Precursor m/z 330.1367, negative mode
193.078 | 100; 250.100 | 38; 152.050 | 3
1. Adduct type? [M-H]-
2. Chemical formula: C19H17N5O
3. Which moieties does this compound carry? amide; benzene ring; imidazole; pyrazole
4. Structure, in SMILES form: CN(Cc1c[nH]cn1)C(=O)c1cc(-c2ccc3ccccc3c2)[nH]n1
5. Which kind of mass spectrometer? Bruker timsTOF Pro 2
6. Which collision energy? 40 eV
7. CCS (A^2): 185.2
